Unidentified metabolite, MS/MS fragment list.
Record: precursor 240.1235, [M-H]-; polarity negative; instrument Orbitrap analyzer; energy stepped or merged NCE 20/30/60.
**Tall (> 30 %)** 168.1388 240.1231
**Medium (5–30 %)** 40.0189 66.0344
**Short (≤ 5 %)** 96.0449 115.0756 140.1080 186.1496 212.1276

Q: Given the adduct [M-H]-, what is the neutral mass? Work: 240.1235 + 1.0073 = 241.1308 Da.
At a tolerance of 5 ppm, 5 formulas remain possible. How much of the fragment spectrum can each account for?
C7H20ClN5O2 +0.9 ppm, 5%
C6H20N5O3P +1.7 ppm, 16%
C10H21F2NOS -1.7 ppm, 87%
C12H19NO4 -2.6 ppm, 98%
C13H20FNS +3.0 ppm, 17%
A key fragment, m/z 115.0756, matches C6H11O2- derived from C12H19NO4 and has no counterpart in C10H21F2NOS.
Consensus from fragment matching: C12H19NO4 (-2.6 ppm error, RDBE 4).
Major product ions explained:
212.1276 C11H18NO3-, loss of carbon monoxide (CO)
168.1388 C10H18NO-, loss of C2O3
140.1080 C8H14NO-, loss of C4H4O3
115.0756 C6H11O2-, loss of C6H7NO2
66.0344 C4H4N-, loss of C8H14O4
40.0189 C2H2N-, loss of C10H16O4
Any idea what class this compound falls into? Carboxylic acids and derivatives / Amino acids, peptides, and analogues
We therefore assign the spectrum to CCC(C)(C)C(=O)C(=O)N1CCCC1C(=O)O, a compound of formula C12H19NO4.
